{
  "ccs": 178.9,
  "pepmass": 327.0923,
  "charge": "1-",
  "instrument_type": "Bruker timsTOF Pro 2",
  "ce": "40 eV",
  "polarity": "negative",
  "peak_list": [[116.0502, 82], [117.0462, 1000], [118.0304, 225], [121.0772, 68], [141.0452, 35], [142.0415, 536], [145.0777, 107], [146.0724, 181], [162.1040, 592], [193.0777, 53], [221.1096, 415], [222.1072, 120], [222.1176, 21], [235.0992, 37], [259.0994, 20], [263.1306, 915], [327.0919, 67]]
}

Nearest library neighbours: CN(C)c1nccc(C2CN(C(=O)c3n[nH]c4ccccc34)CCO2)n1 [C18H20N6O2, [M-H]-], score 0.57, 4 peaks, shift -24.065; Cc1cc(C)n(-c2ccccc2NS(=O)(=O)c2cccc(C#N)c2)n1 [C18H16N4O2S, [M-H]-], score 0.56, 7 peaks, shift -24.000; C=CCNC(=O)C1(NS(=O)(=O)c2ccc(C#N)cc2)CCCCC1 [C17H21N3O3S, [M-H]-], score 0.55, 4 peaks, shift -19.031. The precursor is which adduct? [M-H]-. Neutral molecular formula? C16H16N4O2S. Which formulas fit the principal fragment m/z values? 162.1040 C9H12N3-; 146.0724 C8H8N3-; 145.0777 C9H9N2-; 117.0462 C7H5N2-; 116.0502 C8H6N-. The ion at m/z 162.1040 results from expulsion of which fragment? C7H3NO2S. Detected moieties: nitrile; sulfonamide; benzene ring; pyrimidine. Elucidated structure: Cc1nc(NS(=O)(=O)c2ccc(C#N)cc2)nc2c1CCCC2.
